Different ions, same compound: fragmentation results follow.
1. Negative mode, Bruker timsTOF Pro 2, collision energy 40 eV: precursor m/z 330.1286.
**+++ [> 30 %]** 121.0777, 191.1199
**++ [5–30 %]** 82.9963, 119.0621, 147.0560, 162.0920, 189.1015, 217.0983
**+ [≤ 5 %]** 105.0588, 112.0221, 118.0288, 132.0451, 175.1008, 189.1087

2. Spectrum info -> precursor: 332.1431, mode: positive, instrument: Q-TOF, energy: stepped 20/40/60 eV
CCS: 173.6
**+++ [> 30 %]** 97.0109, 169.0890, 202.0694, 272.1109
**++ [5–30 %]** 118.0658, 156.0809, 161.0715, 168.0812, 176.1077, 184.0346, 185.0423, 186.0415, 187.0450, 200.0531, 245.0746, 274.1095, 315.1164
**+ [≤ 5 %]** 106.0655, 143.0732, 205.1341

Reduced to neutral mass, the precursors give 331.1359 from 330.1286 as [M-H]-, 331.1358 from 332.1431 as [M+H]+.
Write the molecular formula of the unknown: C17H21N3O2S. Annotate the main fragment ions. from the [M-H]- precursor, 217.0983 C12H13N2O2-, 191.1199 C11H15N2O-, 162.0920 C10H12NO-, 147.0560 C8H7N2O-, 121.0777 C7H9N2-. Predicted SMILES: CCCC(=O)Nc1cccc(CNC(=O)NCc2cccs2)c1. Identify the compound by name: N-{3-[({[(thiophen-2-yl)methyl]carbamoyl}amino)methyl]phenyl}butanamide.
